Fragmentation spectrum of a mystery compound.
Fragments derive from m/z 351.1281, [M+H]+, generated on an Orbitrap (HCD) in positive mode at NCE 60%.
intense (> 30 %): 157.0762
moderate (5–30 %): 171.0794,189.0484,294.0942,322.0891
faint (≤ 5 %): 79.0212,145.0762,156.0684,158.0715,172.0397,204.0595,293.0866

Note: [M+H]+ assumed; M = 351.1281 - 1.0073 = 350.1208 Da.
Formula: C19H18N4OS, +2.0 ppm, RDBE 13 (one of 44 candidates at 5 ppm).
Fragment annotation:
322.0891 C17H14N4OS+, loss of C2H5
293.0866 C16H13N4S+, loss of C3H6O
189.0484 C10H9N2S+, loss of C9H10N2O
Substructure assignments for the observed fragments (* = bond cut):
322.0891 *Oc1ccc(Nc2nc(-c3c(C)nc4ccccn34)cs2)cc1
293.0866 *c1ccc(Nc2nc(-c3c(*)nc4ccccn34)cs2)cc1
Match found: C19H18N4OS / CCOc1ccc(Nc2nc(-c3c(C)nc4ccccn34)cs2)cc1
